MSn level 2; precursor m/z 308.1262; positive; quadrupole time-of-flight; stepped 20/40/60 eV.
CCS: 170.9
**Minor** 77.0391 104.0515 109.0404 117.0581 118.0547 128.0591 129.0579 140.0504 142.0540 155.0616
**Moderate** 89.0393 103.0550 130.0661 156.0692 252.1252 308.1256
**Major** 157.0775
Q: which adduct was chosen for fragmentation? [M+H]+. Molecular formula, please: C15H13N7O. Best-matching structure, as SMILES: Cn1ncc2c(=O)n(Cc3cccc(-n4cccn4)c3)nnc21.
